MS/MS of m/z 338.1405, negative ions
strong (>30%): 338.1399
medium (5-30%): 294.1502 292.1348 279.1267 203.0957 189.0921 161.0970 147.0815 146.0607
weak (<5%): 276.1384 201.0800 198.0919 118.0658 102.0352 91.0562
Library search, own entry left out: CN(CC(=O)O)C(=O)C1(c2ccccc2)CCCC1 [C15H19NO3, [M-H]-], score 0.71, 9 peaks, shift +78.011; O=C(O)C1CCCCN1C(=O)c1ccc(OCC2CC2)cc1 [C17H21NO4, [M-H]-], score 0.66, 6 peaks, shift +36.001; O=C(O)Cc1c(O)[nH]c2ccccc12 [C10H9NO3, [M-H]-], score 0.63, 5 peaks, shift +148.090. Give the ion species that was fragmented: [M-H]-. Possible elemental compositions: C13H27ClN3O3P (-0.2 ppm), C20H21NO4 (+2.1 ppm), C14H22N5O3P (+5.2 ppm), C11H20F3N7S (+7.3 ppm), C10H25N7O2S2 (-9.8 ppm); 46 CHNOPSFCl formulas within 10 ppm. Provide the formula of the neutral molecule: C20H21NO4. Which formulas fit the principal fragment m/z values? 294.1502 C19H20NO2-; 292.1348 C19H18NO2-; 203.0957 C12H13NO2-; 189.0921 C12H13O2-; 147.0815 C10H11O-. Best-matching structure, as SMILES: O=C(O)CN(Cc1ccccc1)C(=O)c1cccc(C2CCOC2)c1. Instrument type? Bruker timsTOF Pro 2. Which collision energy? 20 eV. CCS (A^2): 185.9.
